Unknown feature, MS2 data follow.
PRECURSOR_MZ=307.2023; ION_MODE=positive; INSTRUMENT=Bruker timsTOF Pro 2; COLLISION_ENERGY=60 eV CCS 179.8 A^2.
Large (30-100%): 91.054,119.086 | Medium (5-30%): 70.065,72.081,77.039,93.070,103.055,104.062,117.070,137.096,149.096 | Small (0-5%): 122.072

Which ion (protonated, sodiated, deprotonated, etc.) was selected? [M+H]+
Neutral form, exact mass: 306.1943
Identify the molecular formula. C17H26N2O3
Functional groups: amide, benzene ring
Suggested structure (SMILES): Cc1cc(C)c(C)c(OCCC(=O)NCC(C)(C)C(N)=O)c1
